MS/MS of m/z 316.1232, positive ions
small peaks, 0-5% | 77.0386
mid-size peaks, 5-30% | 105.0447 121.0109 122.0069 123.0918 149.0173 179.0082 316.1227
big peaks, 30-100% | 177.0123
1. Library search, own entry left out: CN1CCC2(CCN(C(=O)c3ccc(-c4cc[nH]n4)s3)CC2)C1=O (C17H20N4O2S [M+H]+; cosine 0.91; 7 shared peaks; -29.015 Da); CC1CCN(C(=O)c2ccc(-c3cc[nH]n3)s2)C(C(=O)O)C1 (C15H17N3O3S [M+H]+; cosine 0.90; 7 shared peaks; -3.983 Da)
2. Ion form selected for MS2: [M+H]+
3. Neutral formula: C15H17N5OS
4. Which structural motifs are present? amide, thiophene, pyrazole
5. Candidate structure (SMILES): Cc1n[nH]c(C)c1CCNC(=O)c1ccc(-c2cc[nH]n2)s1
6. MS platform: Bruker timsTOF Pro 2
7. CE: stepped 20/40/60 eV
8. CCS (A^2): 176.0
